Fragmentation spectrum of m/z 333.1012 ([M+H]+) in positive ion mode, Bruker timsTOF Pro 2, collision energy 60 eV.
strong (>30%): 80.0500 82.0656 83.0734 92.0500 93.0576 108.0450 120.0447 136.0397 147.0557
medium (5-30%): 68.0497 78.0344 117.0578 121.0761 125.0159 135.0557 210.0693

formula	C17H17ClN2O3
smiles	O=C(O)c1cccnc1CN1CCC(Oc2ccccc2Cl)C1
